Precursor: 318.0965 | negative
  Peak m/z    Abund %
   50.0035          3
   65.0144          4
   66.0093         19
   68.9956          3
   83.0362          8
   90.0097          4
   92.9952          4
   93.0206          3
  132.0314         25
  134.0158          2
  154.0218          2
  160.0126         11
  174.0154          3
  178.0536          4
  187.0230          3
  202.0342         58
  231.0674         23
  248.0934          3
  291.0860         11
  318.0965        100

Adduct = [M-H]-
Candidate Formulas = C17H18FNO2S (-1.4 ppm), C15H12F3N5 (-2.2 ppm), C11H21Cl2F2N3O (+2.5 ppm), C12H21N3O3S2 (+4.2 ppm); 26 CHNOPSFCl formulas within 5 ppm
Formula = C15H12F3N5
Smiles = FC(F)(F)c1cc(NCC2Cc3ccccc32)n2ncnc2n1
Instrument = Orbitrap ID-X, MSn scans merged into one pseudo-MS2
Collision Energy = NCE 20/40/45/60 merged
